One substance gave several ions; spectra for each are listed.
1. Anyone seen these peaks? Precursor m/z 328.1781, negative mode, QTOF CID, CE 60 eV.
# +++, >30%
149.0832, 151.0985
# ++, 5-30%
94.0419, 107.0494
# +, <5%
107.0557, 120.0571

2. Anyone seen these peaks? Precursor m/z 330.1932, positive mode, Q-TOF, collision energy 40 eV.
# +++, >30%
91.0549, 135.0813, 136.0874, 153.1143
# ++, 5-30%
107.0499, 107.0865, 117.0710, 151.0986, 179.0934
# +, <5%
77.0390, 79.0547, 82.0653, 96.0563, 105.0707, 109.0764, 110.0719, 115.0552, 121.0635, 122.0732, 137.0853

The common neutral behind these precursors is 329.1854 from 328.1781 as [M-H]-; 329.1859 from 330.1932 as [M+H]+.
Elemental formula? C17H23N5O2. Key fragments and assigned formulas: from the [M+H]+ precursor, 153.1143 C7H13N4+; 136.0874 C7H10N3+; 135.0813 C9H11O+; 107.0865 C8H11+; 91.0549 C7H7+. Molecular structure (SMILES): c1(C2CCN(C(=O)NCc3ccccc3OCC)CC2)nnc[nH]1. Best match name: N-[(2-ethoxyphenyl)methyl]-4-(4H-1,2,4-triazol-3-yl)piperidine-1-carboxamide.
